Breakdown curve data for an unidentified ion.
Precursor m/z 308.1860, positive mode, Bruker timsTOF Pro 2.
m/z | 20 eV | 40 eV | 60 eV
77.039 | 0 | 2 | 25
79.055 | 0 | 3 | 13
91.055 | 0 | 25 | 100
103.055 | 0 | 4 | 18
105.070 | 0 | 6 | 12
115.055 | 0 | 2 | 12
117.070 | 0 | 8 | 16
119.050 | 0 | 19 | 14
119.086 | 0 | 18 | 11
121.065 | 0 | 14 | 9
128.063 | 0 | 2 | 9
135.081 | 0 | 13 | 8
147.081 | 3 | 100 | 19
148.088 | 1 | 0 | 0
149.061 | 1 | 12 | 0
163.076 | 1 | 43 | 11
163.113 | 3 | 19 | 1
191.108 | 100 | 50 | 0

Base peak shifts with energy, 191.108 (C12H15O2+) first, then 91.055 (C7H7+) at the top of the ramp.
Adduct: [M+H]+
Fragments: 191.108 C12H15O2+; 163.113 C11H15O+; 163.076 C10H11O2+; 149.061 C9H9O2+; 147.081 C10H11O+; 135.081 C9H11O+; 121.065 C8H9O+; 119.086 C9H11+
Formula: C17H25NO4
Smiles: CCCN(CC(=O)O)Cc1cc2c(cc1OCC)CC(C)O2
